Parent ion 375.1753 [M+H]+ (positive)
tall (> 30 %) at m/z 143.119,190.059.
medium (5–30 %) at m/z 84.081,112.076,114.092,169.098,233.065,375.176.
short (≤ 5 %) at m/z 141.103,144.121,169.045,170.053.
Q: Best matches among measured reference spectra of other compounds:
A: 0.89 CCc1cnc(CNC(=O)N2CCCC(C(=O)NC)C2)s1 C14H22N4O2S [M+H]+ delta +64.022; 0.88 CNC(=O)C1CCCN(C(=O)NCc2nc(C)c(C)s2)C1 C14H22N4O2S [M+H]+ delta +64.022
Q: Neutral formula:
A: C15H21F3N6O2
Q: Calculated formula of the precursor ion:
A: C15H22F3N6O2+
Q: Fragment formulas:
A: 233.065 C8H8F3N4O+, 190.059 C7H7F3N3+, 170.053 C7H6F2N3+, 169.098 C8H13N2O2+, 143.119 C7H15N2O+, 114.092 C6H12NO+, 112.076 C6H10NO+, 84.081 C5H10N+
Q: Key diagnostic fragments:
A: 84.081 = tetrahydropyridinium (piperidine type)
Q: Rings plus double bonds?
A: 7
Q: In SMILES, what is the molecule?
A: CNC(=O)C1CCCN(C(=O)NCCNc2nccc(C(F)(F)F)n2)C1
Q: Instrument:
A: Bruker timsTOF Pro 2
Q: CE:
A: stepped 20/40/60 eV
Q: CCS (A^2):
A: 182.0
